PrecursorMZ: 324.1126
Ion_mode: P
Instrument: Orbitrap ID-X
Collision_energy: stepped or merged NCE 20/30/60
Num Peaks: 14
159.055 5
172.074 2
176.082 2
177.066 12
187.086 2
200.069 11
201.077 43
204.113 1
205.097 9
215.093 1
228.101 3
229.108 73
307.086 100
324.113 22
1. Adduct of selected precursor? [M+H]+
2. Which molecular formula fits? C13H17N5O3S
3. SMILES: CCOc1ccc2nc(NC(N)=NS(C)(=O)=O)nc(C)c2c1
